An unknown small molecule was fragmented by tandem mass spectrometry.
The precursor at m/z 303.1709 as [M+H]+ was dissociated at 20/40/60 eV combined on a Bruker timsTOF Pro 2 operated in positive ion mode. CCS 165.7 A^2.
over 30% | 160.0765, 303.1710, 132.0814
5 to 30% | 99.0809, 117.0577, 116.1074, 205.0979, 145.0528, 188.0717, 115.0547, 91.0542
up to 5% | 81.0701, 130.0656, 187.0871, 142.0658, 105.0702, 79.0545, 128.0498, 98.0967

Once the [M+H]+ adduct is accounted for, M = 303.1709 - 1.0073 = 302.1636 Da.
20 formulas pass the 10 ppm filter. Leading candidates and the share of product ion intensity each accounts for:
C10H22N8OS -0.3 ppm, 51%
C8H24FN6O3P +1.6 ppm, 83%
C17H22N2O3 +1.9 ppm, 100%
C10H19FN8O2 +7.0 ppm, 55%
The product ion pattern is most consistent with C17H22N2O3 (mass error +1.9 ppm, RDBE 8).
Product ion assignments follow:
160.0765 C10H10NO+, loss of C7H13NO2
132.0814 C9H10N+, loss of C8H13NO3
117.0577 C8H7N+, loss of C9H16NO3
116.1074 C6H14NO+, loss of C11H9NO2
99.0809 C6H11O+, loss of C11H12N2O2
The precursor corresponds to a C17H22N2O3 species with structure CC(NC(=O)C1CC(=O)N(C)c2ccccc21)C1CCCO1.
